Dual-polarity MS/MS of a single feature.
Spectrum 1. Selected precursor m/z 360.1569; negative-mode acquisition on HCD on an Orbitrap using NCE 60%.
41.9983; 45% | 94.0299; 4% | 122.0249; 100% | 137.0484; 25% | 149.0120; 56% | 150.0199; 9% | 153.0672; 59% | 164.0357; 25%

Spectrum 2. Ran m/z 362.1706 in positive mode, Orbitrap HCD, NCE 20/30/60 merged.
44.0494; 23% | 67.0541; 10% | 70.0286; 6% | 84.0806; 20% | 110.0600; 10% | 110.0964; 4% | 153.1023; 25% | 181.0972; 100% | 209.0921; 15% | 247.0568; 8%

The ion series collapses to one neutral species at 361.1642 from 360.1569 as [M-H]-, 361.1633 from 362.1706 as [M+H]+.
Formula	C18H23N3O5
Fragments	from the [M+H]+ precursor, 209.0921 C10H13N2O3+; 181.0972 C9H13N2O2+; 153.1023 C8H13N2O+; 84.0806 C5H10N+; 44.0494 C2H6N+
Smiles	COc1ccc(NC(=O)C(C)N2C(=O)NC3(CCCC3)C2=O)cc1OC
